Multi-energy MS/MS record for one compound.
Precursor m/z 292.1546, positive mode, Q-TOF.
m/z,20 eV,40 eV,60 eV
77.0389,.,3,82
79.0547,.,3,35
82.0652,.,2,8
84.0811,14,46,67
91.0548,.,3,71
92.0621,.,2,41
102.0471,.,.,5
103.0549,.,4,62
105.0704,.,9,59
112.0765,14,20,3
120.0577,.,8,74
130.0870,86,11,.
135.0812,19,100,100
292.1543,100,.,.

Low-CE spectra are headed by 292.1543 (C16H22NO4+); high-CE spectra are headed by 135.0812 (C9H11O+).
So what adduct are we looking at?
[M+H]+
Fragmentation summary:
135.0812 C9H11O+, 130.0870 C6H12NO2+, 120.0577 C8H8O+, 112.0765 C6H10NO+, 105.0704 C8H9+, 103.0549 C8H7+, 92.0621 C7H8+, 91.0548 C7H7+
Anyone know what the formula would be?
C16H21NO4
Translate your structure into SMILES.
C1CN(C(=O)Cc2ccc(C)c(OC)c2)CC1(C)C(=O)O
